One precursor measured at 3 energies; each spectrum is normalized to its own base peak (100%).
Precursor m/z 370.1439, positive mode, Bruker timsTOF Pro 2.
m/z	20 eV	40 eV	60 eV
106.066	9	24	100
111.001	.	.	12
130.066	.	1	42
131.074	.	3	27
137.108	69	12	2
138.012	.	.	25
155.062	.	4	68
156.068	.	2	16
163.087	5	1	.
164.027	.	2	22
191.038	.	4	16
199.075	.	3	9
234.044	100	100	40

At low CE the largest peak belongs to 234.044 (C11H9ClN3O+); by high CE, 106.066 (C7H8N+) is largest.
1. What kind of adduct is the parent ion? [M+H]+
2. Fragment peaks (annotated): 234.044 C11H9ClN3O+, 191.038 C10H8ClN2+, 137.108 C8H13N2+, 111.001 C6H4Cl+, 106.066 C7H8N+
3. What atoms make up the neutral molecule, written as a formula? C19H20ClN5O
4. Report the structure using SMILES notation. Cc1cn(-c2ccccc2Cl)nc1NC(=O)N(C)C(C)c1ccccn1
5. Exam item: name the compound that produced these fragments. 3-[1-(2-chlorophenyl)-4-methyl-1H-pyrazol-3-yl]-1-methyl-1-[1-(pyridin-2-yl)ethyl]urea
